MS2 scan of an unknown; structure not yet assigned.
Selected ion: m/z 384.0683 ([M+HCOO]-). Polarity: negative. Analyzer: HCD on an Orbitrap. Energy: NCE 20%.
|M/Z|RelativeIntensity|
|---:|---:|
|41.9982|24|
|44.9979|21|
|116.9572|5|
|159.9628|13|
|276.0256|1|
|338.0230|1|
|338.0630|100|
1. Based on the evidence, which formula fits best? C16H18ClNO3S
2. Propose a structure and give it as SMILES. Cc1ccc(C(CNC(=O)c2ccc(Cl)s2)OCCO)cc1
